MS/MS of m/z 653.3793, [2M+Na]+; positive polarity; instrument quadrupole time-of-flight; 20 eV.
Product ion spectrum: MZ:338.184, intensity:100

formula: C18H25N3O2
